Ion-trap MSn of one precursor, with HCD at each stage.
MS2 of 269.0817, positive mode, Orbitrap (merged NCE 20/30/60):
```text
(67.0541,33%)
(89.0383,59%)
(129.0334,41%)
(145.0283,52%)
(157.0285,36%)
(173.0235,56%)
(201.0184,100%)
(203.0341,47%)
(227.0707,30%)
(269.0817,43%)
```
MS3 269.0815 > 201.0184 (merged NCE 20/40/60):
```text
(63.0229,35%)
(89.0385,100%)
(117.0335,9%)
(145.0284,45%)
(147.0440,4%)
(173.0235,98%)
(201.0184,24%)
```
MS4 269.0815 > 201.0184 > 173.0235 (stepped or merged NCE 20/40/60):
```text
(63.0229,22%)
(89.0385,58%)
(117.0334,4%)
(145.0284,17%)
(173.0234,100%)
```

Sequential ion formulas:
C16H13O4+ -(C5H8)-> C11H5O4+ -(CO)-> C10H5O3+
adduct: [M+H-H2O]+
formula: C16H14O5
np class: Shikimates and Phenylpropanoids > Coumarins
smiles: CC1(C)OC1COc1c2occc2cc2ccc(=O)oc12
name: Heraclenin
main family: Apiaceae
